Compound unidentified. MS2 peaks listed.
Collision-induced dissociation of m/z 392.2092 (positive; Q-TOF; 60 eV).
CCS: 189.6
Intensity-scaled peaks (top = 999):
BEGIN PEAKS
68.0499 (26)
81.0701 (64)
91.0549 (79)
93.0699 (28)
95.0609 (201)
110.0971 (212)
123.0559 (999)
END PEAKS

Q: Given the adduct [M+H]+, what is the neutral mass? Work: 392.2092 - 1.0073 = 391.2019 Da.
Of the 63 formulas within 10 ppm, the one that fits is C22H25N5O2 (+2.8 ppm, RDBE 13).
Top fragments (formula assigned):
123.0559 C6H7N2O+, loss of C16H19N3O
110.0971 C7H12N+, loss of C15H14N4O2
95.0609 C5H7N2+, loss of C17H19N3O2
91.0549 C7H7+, loss of C15H19N5O2; benzyl/tropylium
81.0701 C6H9+, loss of C16H17N5O2
The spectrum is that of 5-[(3aS,6aS)-2-(2-ethyl-1H-imidazole-4-carbonyl)-octahydrocyclopenta[c]pyrrol-3a-yl]-3-benzyl-1,2,4-oxadiazole, C22H25N5O2, SMILES CCc1nc(C(=O)N2CC3CCCC3(c3nc(Cc4ccccc4)no3)C2)c[nH]1.
